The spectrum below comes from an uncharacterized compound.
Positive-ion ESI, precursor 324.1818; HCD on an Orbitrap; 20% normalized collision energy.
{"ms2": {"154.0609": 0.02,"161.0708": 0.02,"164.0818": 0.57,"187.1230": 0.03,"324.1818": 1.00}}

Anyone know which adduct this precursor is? [M+H]+. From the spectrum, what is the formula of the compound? C18H21N5O. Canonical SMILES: CC(C)c1nc2ccccc2n1C1CN(c2cc(=O)n(C)cn2)C1.
